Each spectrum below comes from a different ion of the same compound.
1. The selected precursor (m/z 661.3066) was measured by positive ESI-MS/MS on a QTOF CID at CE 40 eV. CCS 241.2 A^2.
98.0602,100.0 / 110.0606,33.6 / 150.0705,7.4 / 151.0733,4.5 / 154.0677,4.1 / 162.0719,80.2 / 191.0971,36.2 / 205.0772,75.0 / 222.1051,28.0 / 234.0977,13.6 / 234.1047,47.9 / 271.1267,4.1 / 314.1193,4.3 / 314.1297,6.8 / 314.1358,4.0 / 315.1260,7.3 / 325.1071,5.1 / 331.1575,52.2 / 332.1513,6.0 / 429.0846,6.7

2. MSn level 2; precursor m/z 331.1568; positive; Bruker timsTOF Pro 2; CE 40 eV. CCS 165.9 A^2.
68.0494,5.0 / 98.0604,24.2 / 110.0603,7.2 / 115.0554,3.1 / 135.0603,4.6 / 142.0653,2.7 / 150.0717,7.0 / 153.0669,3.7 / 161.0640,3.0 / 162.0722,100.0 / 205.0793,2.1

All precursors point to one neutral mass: 330.1497 from 661.3066 as [2M+H]+; 330.1495 from 331.1568 as [M+H]+.
Formula: C17H19FN4O2
Fragments: from the [2M+H]+ precursor, 205.0772 C11H10FN2O+, 162.0719 C10H9FN+, 150.0705 C9H9FN+, 110.0606 C6H8NO+, 98.0602 C5H8NO+
Smiles: Cc1noc(C)c1CNC(=O)NCCc1c[nH]c2cc(F)ccc12
Name: 3-[(3,5-dimethyl-1,2-oxazol-4-yl)methyl]-1-[2-(6-fluoro-1H-indol-3-yl)ethyl]urea
